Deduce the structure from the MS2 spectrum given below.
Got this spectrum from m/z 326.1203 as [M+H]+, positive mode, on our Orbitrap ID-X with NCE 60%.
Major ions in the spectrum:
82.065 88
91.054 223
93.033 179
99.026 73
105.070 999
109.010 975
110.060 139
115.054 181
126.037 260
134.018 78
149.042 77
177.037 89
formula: C19H19NO2S
smiles: O=C(CCc1ccccc1)NCC(c1ccco1)c1cccs1
